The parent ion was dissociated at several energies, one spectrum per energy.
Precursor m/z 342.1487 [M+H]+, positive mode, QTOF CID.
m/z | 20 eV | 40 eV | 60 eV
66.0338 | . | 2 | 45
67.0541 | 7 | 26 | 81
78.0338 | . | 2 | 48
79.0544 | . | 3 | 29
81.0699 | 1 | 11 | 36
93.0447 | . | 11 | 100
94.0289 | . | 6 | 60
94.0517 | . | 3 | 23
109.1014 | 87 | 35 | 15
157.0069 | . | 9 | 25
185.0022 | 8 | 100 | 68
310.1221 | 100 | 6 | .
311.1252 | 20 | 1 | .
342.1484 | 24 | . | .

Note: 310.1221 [C14H20N3O3S+] is the top peak at low CE, replaced by 93.0447 [C5H5N2+] once the energy is high.
Question: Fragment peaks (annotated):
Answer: 310.1221 C14H20N3O3S+; 185.0022 C6H5N2O3S+; 157.0069 C5H5N2O2S+; 109.1014 C8H13+; 93.0447 C5H5N2+; 81.0699 C6H9+; 79.0544 C6H7+; 78.0338 C5H4N+
Question: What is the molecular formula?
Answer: C15H23N3O4S
Question: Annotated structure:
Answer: CCCC1(COC)CCCN1C(=O)c1ccnc(S(N)(=O)=O)c1
